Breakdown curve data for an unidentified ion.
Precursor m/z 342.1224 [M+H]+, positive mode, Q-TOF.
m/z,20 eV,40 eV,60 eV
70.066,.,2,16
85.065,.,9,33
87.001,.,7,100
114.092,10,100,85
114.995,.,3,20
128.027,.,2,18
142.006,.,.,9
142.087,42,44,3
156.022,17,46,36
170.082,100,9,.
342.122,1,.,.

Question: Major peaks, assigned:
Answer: 170.082 C8H12NO3+, 156.022 C7H7ClNO+, 142.087 C7H12NO2+, 128.027 C6H7ClN+, 114.092 C6H12NO+, 85.065 C5H9O+, 70.066 C4H8N+
Question: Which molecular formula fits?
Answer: C15H20ClN3O4
Question: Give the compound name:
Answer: N-[(5-chloro-6-methoxypyridin-3-yl)methyl]-2-(3-hydroxy-2-oxoazepan-1-yl)acetamide
Question: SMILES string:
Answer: COc1ncc(CNC(=O)CN2CCCCC(O)C2=O)cc1Cl
